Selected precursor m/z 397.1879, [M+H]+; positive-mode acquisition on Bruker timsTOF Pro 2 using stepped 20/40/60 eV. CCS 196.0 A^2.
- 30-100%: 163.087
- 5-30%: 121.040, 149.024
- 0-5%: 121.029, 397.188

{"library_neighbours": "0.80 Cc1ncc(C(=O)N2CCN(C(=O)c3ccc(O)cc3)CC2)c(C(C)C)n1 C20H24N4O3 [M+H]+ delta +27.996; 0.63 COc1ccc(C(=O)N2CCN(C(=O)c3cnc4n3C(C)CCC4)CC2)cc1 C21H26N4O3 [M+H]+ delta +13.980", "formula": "C21H24N4O4", "precursor_ion": "C21H25N4O4+", "fragments": "163.087 C9H11N2O+, 149.024 C8H5O3+, 121.040 C6H5N2O+", "smiles": "CC1CCn2ncc(C(=O)N3CCN(C(=O)c4ccc5c(c4)OCO5)CC3)c2C1", "name": "1-(1,3-dioxaindane-5-carbonyl)-4-{5-methyl-4H,5H,6H,7H-pyrazolo[1,5-a]pyridine-3-carbonyl}piperazine"}
